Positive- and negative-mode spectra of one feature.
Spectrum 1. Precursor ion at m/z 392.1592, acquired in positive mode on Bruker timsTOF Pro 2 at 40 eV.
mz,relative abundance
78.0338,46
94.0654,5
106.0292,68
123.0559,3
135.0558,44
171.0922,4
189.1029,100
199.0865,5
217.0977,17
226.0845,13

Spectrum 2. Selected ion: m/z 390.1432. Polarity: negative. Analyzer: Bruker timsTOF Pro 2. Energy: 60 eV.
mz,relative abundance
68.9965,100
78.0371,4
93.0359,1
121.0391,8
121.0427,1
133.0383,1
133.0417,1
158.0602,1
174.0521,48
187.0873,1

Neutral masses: 391.1519 from 392.1592 as [M+H]+; 391.1505 from 390.1432 as [M-H]-.
1. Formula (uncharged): C20H20F3N3O2
2. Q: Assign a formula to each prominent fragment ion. from the [M-H]- precursor, 174.0521 C8H7F3N-, 121.0391 C6H5N2O-, 68.9965 CF3-
3. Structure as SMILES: O=C(Nc1ccc(CC(F)(F)F)cc1)C1CCN(C(=O)c2ccccn2)CC1
